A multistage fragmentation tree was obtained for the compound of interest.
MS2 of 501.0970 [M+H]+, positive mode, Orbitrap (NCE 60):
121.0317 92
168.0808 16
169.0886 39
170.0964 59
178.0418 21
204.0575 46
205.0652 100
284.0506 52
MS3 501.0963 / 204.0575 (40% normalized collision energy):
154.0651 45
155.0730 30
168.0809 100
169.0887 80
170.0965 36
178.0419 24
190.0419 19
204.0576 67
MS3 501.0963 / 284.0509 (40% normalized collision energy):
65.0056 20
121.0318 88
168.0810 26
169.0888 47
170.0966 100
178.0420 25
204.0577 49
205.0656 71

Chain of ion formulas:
C21H21ClF3N4O3S+, minus C9H10F3N3O3S gives C12H11ClN+
C21H21ClF3N4O3S+, minus C8H6F3N3O gives C13H15ClNO2S+
{"formula": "C21H20ClF3N4O3S", "smiles": "CS(=O)(=O)CCCn1c(Cn2c(=O)n(CC(F)(F)F)c3ccncc32)cc2cc(Cl)ccc21", "name": "Rilematovir"}
